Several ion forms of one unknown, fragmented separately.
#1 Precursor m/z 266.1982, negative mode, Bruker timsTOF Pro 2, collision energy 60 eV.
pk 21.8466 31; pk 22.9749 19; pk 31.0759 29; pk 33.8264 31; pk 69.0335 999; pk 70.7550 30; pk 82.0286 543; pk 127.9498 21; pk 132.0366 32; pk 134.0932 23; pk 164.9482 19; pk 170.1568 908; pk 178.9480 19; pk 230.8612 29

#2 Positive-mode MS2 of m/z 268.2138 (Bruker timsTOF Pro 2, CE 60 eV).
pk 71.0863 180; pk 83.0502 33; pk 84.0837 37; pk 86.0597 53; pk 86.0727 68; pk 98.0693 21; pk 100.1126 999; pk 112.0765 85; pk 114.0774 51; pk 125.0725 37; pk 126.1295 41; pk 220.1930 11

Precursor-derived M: 267.2055 from 266.1982 as [M-H]-, 267.2065 from 268.2138 as [M+H]+.
Chemical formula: C13H25N5O. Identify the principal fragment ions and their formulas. from the [M+H]+ precursor, 126.1295 C8H16N+, 114.0774 C3H8N5+, 112.0765 C6H10NO+, 100.1126 C6H14N+, 71.0863 C5H11+. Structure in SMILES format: C(C(=O)N(CCc1nn[nH]n1)CC(C)(C)C)C(C)C. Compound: N-(2,2-dimethylpropyl)-3-methyl-N-[2-(2H-1,2,3,4-tetrazol-5-yl)ethyl]butanamide.
